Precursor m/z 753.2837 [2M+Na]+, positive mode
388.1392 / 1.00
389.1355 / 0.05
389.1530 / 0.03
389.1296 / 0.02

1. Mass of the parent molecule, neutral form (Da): 365.1488
2. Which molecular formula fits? C19H19N5O3
3. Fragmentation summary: 388.1392 C19H19N5NaO3+
4. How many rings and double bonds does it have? 13
5. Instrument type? Bruker timsTOF Pro 2
6. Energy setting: stepped 20/40/60 eV
7. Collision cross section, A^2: 271.5
